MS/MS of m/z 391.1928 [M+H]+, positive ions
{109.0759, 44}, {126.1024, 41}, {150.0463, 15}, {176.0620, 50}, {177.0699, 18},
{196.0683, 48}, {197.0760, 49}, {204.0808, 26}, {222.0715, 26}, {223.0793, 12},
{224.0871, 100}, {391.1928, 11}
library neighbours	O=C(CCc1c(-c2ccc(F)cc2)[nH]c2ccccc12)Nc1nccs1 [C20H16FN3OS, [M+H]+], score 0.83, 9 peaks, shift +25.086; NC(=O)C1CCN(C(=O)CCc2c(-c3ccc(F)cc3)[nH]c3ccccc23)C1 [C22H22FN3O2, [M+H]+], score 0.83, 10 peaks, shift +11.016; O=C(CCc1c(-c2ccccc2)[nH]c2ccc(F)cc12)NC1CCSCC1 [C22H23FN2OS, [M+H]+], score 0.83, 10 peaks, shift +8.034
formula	C23H23FN4O
precursor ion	C23H24FN4O+
fragments	224.0871 C15H11FN+; 126.1024 C6H12N3+; 109.0759 C6H9N2+
smiles	Cn1cc(CCNC(=O)CCc2c(-c3ccccc3)[nH]c3ccc(F)cc23)cn1
name	3-(5-fluoro-2-phenyl-1H-indol-3-yl)-N-[2-(1-methyl-1H-pyrazol-4-yl)ethyl]propanamide
instrument	Orbitrap ID-X, MSn scans merged into one pseudo-MS2
collision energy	NCE 20/30/40/60 merged
